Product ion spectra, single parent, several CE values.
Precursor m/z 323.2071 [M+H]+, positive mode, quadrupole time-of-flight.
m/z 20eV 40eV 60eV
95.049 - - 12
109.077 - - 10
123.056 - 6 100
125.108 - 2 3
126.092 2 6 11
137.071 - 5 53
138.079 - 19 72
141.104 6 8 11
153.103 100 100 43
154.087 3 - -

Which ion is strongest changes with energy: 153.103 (C8H13N2O+) at the low end, 123.056 (C6H7N2O+) at the high end.
Fragments: 153.103 C8H13N2O+; 141.104 C7H13N2O+; 138.079 C7H10N2O+; 137.071 C7H9N2O+; 126.092 C7H12NO+; 123.056 C6H7N2O+; 109.077 C6H9N2+; 95.049 C6H7O+
Formula: C16H26N4O3
Smiles: CCc1nn(C)c(OC)c1CNC(=O)C(CC)N1CCCC1=O
Name: N-[(3-ethyl-5-methoxy-1-methyl-1H-pyrazol-4-yl)methyl]-2-(2-oxopyrrolidin-1-yl)butanamide
